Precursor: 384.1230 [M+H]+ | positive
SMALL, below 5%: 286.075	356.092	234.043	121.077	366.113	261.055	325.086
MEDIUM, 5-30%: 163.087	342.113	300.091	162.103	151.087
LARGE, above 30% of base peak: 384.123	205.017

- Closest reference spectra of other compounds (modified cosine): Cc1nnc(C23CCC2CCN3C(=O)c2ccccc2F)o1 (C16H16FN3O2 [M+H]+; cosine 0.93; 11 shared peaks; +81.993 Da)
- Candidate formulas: C19H18ClN5O2 (+2.1 ppm), C11H23Cl2N9S (-4.4 ppm), C14H18FN7O3S (-4.9 ppm), C12H21N3O11 (-4.9 ppm); 131 CHNOPSFCl formulas within 10 ppm
- From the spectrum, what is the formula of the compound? C19H18ClN5O2
- Which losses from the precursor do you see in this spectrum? C2H4 (ethylene) to 356.092
- Which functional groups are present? amide; benzene ring; pyrrolidine; pyrazole; aryl chloride
- SMILES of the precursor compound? o1c(C)nnc1C12CCC1CCN2C(=O)c1ccn(-c2cccc(Cl)c2)n1
- Instrument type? Bruker timsTOF Pro 2
- Collision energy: 20 eV
- CCS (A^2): 195.5
